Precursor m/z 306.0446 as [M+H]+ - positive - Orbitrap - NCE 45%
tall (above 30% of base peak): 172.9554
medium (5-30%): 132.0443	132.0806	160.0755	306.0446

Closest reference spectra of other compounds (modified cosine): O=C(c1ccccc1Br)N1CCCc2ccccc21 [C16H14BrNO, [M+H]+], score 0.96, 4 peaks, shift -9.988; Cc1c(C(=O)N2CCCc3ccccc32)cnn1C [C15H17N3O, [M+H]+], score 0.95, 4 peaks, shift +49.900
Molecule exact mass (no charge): 305.0374
Possible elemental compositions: C16H13Cl2NO (-0.3 ppm), C10H11NO10 (-3.2 ppm), C9H10Cl2FN7 (+4.7 ppm); 30 CHNOPSFCl formulas within 5 ppm
State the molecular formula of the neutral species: C16H13Cl2NO
RDBE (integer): 10
SMILES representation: O=C(c1c(Cl)cccc1Cl)N1CCCc2ccccc21
